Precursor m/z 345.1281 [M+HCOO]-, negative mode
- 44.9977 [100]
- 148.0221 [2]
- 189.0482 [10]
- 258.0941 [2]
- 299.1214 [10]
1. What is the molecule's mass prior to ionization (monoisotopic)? 300.1296
2. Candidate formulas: C9H22ClFN6S (-0.1 ppm), C17H20N2OS (+0.9 ppm), C14H18F2N2O3 (+4.5 ppm); 16 CHNOPSFCl formulas within 5 ppm
3. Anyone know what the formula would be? C17H20N2OS
4. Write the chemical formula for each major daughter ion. 299.1214 C17H19N2OS-, 189.0482 C10H9N2S-
5. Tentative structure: c1ccc(NC(=O)C2CCCCC2)cc1-c1csc(C)n1
6. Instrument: Orbitrap ID-X
7. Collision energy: NCE 60%
